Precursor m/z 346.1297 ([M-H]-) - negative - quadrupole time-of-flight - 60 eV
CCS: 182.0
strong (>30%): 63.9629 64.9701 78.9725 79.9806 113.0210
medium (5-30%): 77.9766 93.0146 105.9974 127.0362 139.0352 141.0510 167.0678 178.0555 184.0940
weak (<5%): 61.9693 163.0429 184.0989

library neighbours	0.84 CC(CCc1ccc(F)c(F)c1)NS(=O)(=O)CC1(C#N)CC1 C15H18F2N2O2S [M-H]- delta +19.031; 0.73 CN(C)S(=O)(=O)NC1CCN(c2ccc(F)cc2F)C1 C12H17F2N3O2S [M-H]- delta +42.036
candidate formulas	C9H23FN5O6P (-0.1 ppm), C14H17F4N5O (+0.2 ppm), C10H23ClFN5O5 (-0.6 ppm), C16H23F2NO3S (+0.9 ppm), C13H28Cl2FN3S (+1.4 ppm); 65 CHNOPSFCl formulas within 10 ppm
formula	C16H23F2NO3S
precursor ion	C16H22F2NO3S-
fragments	167.0678 C10H9F2-; 141.0510 C8H7F2-; 113.0210 C6H3F2-; 105.9974 C2H4NO2S-; 79.9806 H2NO2S-; 78.9725 HNO2S-; 64.9701 HO2S-; 63.9629 O2S-
smiles	CC(CCc1ccc(F)c(F)c1)NS(=O)(=O)CC1CCOCC1
